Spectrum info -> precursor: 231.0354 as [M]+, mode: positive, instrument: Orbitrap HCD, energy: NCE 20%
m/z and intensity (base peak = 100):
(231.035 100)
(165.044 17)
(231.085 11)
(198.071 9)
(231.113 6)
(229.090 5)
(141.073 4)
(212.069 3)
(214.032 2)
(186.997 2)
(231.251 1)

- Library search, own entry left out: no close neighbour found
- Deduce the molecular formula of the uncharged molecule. C12H9NO2S
- What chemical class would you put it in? N-alkylindoles
- Structure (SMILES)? Cn1c2ccccc2c2cc(C(=O)O)sc21
